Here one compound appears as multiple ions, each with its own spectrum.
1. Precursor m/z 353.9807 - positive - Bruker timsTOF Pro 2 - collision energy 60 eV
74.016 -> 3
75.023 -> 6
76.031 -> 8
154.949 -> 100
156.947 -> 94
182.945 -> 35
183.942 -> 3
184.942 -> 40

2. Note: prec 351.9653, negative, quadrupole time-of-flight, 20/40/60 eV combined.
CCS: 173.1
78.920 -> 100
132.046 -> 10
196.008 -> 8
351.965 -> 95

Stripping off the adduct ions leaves 352.9734 from 353.9807 as [M+H]+; 352.9726 from 351.9653 as [M-H]-.
{"formula": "C14H12BrNO3S", "fragments": "from the [M+H]+ precursor, 182.945 C7H4BrO+, 154.949 C6H4Br+, 76.031 C6H4+, 75.023 C6H3+, 74.016 C6H2+", "smiles": "CS(=O)(=O)c1cccc(NC(=O)c2ccccc2Br)c1"}
